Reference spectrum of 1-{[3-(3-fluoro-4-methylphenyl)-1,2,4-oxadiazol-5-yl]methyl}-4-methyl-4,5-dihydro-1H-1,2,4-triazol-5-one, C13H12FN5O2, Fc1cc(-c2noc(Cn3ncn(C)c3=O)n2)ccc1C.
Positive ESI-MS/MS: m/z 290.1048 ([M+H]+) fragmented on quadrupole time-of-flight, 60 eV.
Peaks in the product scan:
**BIG PEAKS, above 30% of base peak** 109.047,112.051
**MID-SIZE PEAKS, 5-30%** 151.068
CCS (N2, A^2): 163.7
